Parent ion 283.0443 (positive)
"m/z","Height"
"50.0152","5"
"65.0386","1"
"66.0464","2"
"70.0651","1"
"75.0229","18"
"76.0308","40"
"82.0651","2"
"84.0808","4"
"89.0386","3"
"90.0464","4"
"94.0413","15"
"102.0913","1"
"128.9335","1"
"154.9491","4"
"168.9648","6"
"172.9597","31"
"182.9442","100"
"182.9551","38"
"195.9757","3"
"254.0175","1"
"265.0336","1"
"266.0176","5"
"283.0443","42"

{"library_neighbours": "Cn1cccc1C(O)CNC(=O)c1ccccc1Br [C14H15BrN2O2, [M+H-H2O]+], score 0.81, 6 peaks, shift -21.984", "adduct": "[M+H]+", "formula": "C12H15BrN2O", "rdbe": "6", "groups": "amide, primary amine, benzene ring, pyrrolidine, aryl bromide", "smiles": "NCC1CCN(C(=O)c2ccc(Br)cc2)C1", "instrument": "Orbitrap ID-X, MSn scans merged into one pseudo-MS2", "collision_energy": "NCE 20/30/40/60 merged"}
